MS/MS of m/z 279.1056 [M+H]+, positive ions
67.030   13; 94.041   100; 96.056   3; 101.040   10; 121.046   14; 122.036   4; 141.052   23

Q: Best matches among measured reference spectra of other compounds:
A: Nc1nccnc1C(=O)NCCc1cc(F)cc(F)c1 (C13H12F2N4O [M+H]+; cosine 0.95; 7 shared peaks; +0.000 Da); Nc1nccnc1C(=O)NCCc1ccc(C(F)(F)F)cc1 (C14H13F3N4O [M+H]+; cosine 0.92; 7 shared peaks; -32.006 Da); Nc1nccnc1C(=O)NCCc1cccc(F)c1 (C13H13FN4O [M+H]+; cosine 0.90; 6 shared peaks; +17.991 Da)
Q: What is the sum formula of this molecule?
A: C13H12F2N4O
Q: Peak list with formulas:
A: 141.052 C8H7F2+; 122.036 C5H4N3O+
Q: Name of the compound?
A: 3-amino-N-[2-(2,6-difluorophenyl)ethyl]pyrazine-2-carboxamide
Q: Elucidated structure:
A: Nc1nccnc1C(=O)NCCc1c(F)cccc1F
Q: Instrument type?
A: Bruker timsTOF Pro 2
Q: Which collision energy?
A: 40 eV
Q: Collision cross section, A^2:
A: 162.9
